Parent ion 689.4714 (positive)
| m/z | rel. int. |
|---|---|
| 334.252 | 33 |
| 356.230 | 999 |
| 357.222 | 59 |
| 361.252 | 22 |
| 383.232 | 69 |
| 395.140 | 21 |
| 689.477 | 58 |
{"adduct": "[2M+Na]+", "formula": "C19H31N3O2", "rdbe": "6", "instrument": "Bruker timsTOF Pro 2", "collision_energy": "20 eV", "ccs": "268.0"}
